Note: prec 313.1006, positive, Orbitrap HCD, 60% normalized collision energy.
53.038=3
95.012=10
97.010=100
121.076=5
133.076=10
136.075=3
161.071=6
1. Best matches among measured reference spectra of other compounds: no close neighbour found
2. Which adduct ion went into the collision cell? [M+H]+
3. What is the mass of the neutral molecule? 312.0932
4. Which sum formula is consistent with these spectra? C17H16N2O2S
5. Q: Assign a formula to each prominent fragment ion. 161.071 C9H9N2O+, 133.076 C8H9N2+, 121.076 C7H9N2+, 97.010 C5H5S+, 95.012 C5H3O2+, 53.038 C4H5+
6. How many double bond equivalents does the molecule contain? 11
7. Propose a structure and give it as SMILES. Cc1cc(NCc2cccs2)ccc1NC(=O)c1ccco1
